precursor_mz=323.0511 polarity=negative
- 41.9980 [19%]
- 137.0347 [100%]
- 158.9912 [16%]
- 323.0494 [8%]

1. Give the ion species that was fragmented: [M-H]-
2. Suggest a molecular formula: C14H13FN2O4S
3. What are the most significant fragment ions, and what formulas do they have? 41.9980 CNO-
4. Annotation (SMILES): Cc1cc(C(=O)N2CC(S(=O)(=O)c3ccc(F)cc3)C2)no1
5. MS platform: Orbitrap ID-X
6. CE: 30% (normalized)
